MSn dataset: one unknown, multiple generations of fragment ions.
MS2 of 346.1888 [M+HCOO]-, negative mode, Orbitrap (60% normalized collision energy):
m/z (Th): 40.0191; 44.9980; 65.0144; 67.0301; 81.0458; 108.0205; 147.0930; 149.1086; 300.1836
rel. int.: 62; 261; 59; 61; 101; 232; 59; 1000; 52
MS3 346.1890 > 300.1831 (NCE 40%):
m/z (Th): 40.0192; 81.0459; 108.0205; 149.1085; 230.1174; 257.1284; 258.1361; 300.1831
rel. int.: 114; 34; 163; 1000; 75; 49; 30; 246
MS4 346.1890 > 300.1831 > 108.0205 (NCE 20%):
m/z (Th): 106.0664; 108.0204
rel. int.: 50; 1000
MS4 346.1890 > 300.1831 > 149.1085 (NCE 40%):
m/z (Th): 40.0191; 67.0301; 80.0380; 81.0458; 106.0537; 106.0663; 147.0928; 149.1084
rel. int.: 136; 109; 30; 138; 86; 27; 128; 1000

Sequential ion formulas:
C17H24N5O3- -(CH2O2)-> C16H22N5O- -(C12H20N2)-> C4H2N3O-
C17H24N5O3- -(CH2O2)-> C16H22N5O- -(C7H9N3O)-> C9H13N2-
Question: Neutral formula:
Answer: C16H23N5O
Question: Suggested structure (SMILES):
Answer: CC(C)n1cc(NC(=O)c2cc(C3CCCCC3)[nH]n2)cn1
